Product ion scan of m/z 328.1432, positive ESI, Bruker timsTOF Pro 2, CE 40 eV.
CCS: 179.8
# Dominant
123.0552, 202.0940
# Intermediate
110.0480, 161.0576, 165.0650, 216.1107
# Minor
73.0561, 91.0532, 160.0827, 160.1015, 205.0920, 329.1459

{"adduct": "[M+Na]+", "candidate_formulas": "C16H20FN3O2 (+0.1 ppm), C13H21F2N3O3 (-3.7 ppm), C14H25FNO3P (-5.3 ppm); 21 CHNOPSFCl formulas within 10 ppm", "formula": "C16H20FN3O2", "fragments": "216.1107 C10H15N3NaO+, 202.0940 C9H13N3NaO+, 165.0650 C8H9N2O2+, 123.0552 C6H7N2O+, 110.0480 C5H6N2O+", "rdbe": "8", "groups": "amide; benzene ring; pyrazole; aryl fluoride", "smiles": "n1(C)nc(C(=O)NCC(CC)Oc2ccccc2F)cc1C"}
